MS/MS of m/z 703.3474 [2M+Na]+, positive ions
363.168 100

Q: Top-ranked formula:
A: C20H24N2O3
Q: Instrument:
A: Bruker timsTOF Pro 2
Q: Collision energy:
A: 40 eV
Q: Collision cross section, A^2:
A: 269.3
